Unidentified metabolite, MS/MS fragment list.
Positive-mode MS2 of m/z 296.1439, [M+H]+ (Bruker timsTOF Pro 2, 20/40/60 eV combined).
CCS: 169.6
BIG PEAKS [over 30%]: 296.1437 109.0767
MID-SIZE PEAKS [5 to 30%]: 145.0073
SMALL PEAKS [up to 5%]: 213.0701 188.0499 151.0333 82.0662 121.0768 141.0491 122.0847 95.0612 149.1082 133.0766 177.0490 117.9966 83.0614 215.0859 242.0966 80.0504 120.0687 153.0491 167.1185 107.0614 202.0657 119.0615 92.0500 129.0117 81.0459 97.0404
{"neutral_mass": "295.1354", "precursor_ion": "C14H22N3O2S+", "fragments": "213.0701 C9H13N2O2S+, 145.0073 C4H5N2O2S+, 109.0767 C6H9N2+", "formula": "C14H21N3O2S", "rdbe": "6", "groups": "sulfonamide; pyrazole; alkyne", "smiles": "CC#CCN(C)S(=O)(=O)c1cn(C)nc1C1CCCC1"}
